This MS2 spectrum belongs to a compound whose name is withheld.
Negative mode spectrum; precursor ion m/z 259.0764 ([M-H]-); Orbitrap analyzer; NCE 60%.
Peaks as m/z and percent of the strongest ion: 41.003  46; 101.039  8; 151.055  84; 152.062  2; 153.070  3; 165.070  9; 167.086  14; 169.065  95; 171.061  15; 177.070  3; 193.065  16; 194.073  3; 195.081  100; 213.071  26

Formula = C15H13FO3
Smiles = c1(-c2ccc(C(C)(O)C(=O)O)cc2F)ccccc1
